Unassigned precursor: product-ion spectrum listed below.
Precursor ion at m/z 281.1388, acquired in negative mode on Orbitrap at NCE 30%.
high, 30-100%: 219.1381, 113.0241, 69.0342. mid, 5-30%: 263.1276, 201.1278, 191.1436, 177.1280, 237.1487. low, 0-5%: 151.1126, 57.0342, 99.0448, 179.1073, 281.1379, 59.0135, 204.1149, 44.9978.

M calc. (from [M-H]-): 281.1388 + 1.0073 = 282.1461 Da
Tolerance 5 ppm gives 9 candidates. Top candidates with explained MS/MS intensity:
C10H23ClN4O3 +0.7 ppm, 69%
C9H23N4O4P +1.4 ppm, 100%
C15H22O5 -2.3 ppm, 100%
C8H19FN6O4 +3.2 ppm, 64%
C8H22N6O3S -4.7 ppm, 90%
Rather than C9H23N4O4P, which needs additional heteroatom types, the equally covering C15H22O5 is selected (-2.3 ppm, RDBE 5).
Here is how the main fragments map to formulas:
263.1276 C15H19O4-, loss of water (H2O)
219.1381 C14H19O2-, loss of CH2O3
201.1278 C14H17O-, loss of CH4O4
113.0241 C5H5O3-, loss of C10H16O2
69.0342 C4H5O-, loss of C11H16O4
Bond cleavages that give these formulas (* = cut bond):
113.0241 *CC1=C(*)C(O)OC1=O
Conclusion: Lactarolide a, C15H22O5, CC1(C)CC2C(O)C3=C(CC(C)(O)C2C1)C(=O)OC3O.
Classification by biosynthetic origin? Terpenoids > Sesquiterpenoids > Lactarane sesquiterpenoids
What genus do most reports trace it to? Lactarius
